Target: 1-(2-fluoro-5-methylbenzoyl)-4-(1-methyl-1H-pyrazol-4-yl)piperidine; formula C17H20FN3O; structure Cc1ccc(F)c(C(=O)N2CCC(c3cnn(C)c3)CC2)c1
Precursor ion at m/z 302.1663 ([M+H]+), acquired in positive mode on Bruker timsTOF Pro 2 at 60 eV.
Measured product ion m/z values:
(83.0304 0.32)  (89.0396 0.03)  (95.0613 0.02)  (109.0457 1.00)  (137.0406 0.68)
